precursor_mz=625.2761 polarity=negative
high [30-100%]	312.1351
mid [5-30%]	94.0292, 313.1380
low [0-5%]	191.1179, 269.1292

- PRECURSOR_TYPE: [2M-H]-
- Give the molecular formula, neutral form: C17H19N3O3
- Fragment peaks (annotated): 312.1351 C17H18N3O3-, 94.0292 C5H4NO-
- Present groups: amide; benzene ring; pyridine
- Inferred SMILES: c1(NC(=O)c2ccc(=O)[nH]c2)ccc(C(=O)N(CC)CC)cc1
- MS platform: Bruker timsTOF Pro 2
- Collision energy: 20/40/60 eV combined
- CCS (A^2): 271.2
